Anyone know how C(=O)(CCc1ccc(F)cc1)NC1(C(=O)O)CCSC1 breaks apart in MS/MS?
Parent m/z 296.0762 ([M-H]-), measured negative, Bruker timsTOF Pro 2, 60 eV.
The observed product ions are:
Minor (<5%)	101.0394 [C8H5-]	166.0672 [C9H9FNO-]	206.0984 [C12H13FNO-]
Intermediate (5-30%)	149.0401	165.0729
Dominant (>30%)	95.0296 [C6H4F-]	121.0462 [C8H6F-]
